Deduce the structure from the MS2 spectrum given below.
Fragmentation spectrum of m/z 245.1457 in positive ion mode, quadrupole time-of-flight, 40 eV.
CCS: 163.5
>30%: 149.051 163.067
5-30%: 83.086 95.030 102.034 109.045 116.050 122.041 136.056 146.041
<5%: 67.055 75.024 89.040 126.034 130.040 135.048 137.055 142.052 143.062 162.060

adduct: [M+H-H2O]+
formula: C15H19FN2O
smiles: N#Cc1c(F)cccc1NCC(O)C1CCCCC1
name: 2-[(2-cyclohexyl-2-hydroxyethyl)amino]-6-fluorobenzonitrile
